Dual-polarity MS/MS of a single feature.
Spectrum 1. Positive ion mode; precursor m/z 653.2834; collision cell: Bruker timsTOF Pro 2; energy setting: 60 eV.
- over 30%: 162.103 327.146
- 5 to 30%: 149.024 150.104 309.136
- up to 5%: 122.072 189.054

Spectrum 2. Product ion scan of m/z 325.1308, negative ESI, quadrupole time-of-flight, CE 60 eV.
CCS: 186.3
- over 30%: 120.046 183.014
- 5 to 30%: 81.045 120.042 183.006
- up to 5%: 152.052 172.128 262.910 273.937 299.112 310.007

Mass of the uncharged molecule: 326.1381 from 653.2834 as [2M+H]+; 326.1381 from 325.1308 as [M-H]-.
1. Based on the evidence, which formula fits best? C17H18N4O3
2. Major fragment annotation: from the [2M+H]+ precursor, 327.146 C17H19N4O3+; 309.136 C17H17N4O2+; 162.103 C9H12N3+; 150.104 C8H12N3+; 149.024 C8H5O3+
3. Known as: 3-{[(4,5-dicyclopropyl-4H-1,2,4-triazol-3-yl)methyl]carbamoyl}benzoic acid
4. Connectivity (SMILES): O=C(O)c1cccc(C(=O)NCc2nnc(C3CC3)n2C2CC2)c1
